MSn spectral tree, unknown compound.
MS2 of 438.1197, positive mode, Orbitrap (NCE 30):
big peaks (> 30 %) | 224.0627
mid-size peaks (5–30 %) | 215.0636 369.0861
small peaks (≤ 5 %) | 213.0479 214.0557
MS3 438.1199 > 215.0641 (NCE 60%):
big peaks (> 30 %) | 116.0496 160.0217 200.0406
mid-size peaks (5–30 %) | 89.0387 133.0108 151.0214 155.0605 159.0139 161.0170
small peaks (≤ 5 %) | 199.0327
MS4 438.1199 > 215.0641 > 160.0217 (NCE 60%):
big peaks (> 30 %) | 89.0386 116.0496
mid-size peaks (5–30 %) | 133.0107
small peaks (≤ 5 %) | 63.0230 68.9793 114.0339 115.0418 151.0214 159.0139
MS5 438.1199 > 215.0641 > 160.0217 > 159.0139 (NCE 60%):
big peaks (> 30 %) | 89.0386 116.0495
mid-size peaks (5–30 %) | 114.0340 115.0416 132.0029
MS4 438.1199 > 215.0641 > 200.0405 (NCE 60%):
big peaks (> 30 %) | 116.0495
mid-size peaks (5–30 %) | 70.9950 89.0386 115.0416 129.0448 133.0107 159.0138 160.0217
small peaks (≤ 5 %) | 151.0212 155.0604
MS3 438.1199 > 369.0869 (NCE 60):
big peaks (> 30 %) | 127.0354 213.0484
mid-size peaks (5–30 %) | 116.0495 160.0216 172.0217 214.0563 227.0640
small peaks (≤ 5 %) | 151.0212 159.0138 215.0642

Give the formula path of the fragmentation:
C22H18F2N5OS+ -(C10H7F2N3O)-> C12H11N2S+ -(C3H5N)-> C9H6NS+ -(H)-> C9H5NS+
C22H18F2N5OS+ -(C10H7F2N3O)-> C12H11N2S+ -(CH3)-> C11H8N2S+
C22H18F2N5OS+ -(C2H3N3)-> C20H15F2N2OS+
Question: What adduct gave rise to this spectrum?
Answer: [M+H]+
Question: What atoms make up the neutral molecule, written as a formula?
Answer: C22H17F2N5OS
Question: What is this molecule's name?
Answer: Isavuconazole
Question: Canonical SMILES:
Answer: c1cc(C#N)ccc1-c1csc(C(C)C(O)(Cn2cncn2)c2cc(F)ccc2F)n1
